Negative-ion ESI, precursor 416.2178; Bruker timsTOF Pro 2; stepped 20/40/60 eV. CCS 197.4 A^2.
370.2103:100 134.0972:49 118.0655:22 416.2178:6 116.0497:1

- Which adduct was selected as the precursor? [M+HCOO]-
- What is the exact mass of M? 371.2184
- Candidate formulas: C15H30N7O2P (-0.7 ppm), C19H28F3N3O (+3.1 ppm), C13H31ClFN7O2 (-4.3 ppm), C18H36ClF2NS (-7.8 ppm), C15H31F2N3O5 (-9.6 ppm); 39 CHNOPSFCl formulas within 10 ppm
- Candidate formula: C19H28F3N3O
- Which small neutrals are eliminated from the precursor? CH2O2 (formic acid from the adduct) to 370.2103
- What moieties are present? amide, tertiary amine, pyridine, piperidine, trifluoromethyl
- Compound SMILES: CC(C)C(C(=O)NCCC1CCN(CC(F)(F)F)CC1)c1cccnc1
